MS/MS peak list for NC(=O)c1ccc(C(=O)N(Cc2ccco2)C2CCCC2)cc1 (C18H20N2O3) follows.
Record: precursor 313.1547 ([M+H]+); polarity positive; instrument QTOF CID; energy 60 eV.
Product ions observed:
**Large [30-100%]** 81.034 [C5H5O+], 103.018 [C7H3O+]
**Medium [5-30%]** 75.023 [C6H3+], 120.045 [C7H6NO+], 148.040 [C8H6NO2+]
**Small [0-5%]** 92.050 [C6H6N+]
Ion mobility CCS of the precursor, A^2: 176.9
